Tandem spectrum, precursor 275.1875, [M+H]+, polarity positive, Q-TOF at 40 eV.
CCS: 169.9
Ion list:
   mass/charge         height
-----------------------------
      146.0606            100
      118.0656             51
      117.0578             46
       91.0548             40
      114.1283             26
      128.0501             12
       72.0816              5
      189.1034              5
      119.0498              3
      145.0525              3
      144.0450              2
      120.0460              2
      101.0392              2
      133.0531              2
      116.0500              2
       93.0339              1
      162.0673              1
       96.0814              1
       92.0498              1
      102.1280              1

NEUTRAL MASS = 274.1794
FRAGMENTS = 114.1283 C7H16N+; 72.0816 C4H10N+
FORMULA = C15H22N4O
GROUPS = phenol, tertiary amine, benzene ring
SMILES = CC(C)N(Cc1cn(-c2ccc(O)cc2)nn1)C(C)C
